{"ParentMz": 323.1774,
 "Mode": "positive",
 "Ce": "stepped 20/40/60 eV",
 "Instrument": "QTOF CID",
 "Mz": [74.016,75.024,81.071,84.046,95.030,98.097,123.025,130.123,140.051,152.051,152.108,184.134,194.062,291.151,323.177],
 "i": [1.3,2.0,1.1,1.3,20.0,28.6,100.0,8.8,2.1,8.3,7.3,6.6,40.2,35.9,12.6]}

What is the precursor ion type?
[M+H]+
Anyone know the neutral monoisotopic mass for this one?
322.1693
Precursor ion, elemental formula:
C17H24FN2O3+
Exercise: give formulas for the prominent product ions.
291.151 C16H20FN2O2+, 194.062 C10H9FNO2+, 123.025 C7H4FO+
Elemental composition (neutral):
C17H23FN2O3
Calculate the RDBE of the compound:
7
In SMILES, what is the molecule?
COC1(C)CCN(C(=O)CCNC(=O)c2ccc(F)cc2)CC1
